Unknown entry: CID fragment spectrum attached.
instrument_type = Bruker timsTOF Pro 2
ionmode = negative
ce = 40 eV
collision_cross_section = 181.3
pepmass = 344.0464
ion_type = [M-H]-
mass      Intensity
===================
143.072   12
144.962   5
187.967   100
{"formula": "C15H17Cl2NO4", "smiles": "O=C(NCC(C(=O)O)C1CCOCC1)c1cc(Cl)cc(Cl)c1", "name": "3-[(3,5-dichlorophenyl)formamido]-2-(oxan-4-yl)propanoic acid"}
